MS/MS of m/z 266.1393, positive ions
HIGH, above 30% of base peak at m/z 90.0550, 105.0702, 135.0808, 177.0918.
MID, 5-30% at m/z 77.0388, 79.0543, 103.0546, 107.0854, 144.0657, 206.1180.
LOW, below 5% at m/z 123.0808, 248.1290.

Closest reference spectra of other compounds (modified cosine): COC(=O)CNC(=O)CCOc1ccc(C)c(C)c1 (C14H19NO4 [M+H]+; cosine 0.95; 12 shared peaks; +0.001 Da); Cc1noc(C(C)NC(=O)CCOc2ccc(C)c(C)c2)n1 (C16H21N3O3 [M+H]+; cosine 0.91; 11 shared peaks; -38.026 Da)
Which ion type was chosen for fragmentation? [M+H]+
Which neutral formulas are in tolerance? C7H16F5N5 (-2.1 ppm), C14H19NO4 (+2.3 ppm), C8H20N5O3P (+6.2 ppm), C15H20FNS (+7.4 ppm), C7H16FN7O3 (+8.1 ppm); 13 CHNOPSFCl formulas within 10 ppm
Molecular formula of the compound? C14H19NO4
Moieties: ester; amide; methoxy; benzene ring
Top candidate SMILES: COC(=O)CNC(=O)CCOc1ccc(C)cc1C
Instrument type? Bruker timsTOF Pro 2
Energy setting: stepped 20/40/60 eV
Collision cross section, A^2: 165.8
